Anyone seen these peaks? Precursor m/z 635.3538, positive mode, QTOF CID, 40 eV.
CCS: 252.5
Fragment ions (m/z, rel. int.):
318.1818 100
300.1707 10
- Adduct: [2M+H]+
- Deduce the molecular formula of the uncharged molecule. C17H23N3O3
- Give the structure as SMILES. NC(=O)c1cccc(C(=O)N2CCN(C3CCCC3O)CC2)c1
